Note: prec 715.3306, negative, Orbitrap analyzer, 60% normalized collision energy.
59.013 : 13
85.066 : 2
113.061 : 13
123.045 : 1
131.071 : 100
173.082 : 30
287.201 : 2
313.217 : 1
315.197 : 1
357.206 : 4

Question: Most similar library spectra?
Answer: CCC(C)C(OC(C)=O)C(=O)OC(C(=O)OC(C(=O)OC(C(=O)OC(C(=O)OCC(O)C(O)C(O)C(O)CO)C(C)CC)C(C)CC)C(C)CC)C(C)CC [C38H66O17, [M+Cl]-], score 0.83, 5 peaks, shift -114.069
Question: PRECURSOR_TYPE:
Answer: [M+Cl]-
Question: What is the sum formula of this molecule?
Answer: C32H56O15
Question: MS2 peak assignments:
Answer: 173.082 C8H13O4-; 131.071 C6H11O3-; 113.061 C6H9O2-; 59.013 C2H3O2-
Question: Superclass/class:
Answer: Depsipeptides
Question: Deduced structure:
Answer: CCC(C)C(OC(C)=O)C(=O)OC(C(=O)OC(C(=O)OC(C(=O)OCC(O)C(O)C(O)C(O)CO)C(C)CC)C(C)CC)C(C)CC
